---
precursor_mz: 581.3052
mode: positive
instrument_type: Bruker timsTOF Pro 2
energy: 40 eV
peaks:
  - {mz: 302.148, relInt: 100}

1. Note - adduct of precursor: [2M+Na]+
2. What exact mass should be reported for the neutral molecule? 279.1583
3. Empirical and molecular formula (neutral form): C14H21N3O3
4. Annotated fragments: 302.148 C14H21N3NaO3+
